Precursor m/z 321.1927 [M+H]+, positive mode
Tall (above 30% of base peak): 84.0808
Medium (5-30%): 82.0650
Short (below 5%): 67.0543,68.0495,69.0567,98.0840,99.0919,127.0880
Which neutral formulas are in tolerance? C13H25FN4O4 (-1.7 ppm), C16H24N4O3 (+1.8 ppm), C14H26F2N4S (+2.5 ppm), C16H27ClF2N2 (+7.3 ppm); 18 CHNOPSFCl formulas within 10 ppm
Determine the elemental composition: C16H24N4O3
Loss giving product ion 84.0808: C11H15N3O3
Output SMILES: C(C)(=O)N1CCC(C)(C(=O)N2CCN(Cc3ccon3)CC2)C1
Instrument: Bruker timsTOF Pro 2
Which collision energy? 60 eV
Collision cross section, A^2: 167.4
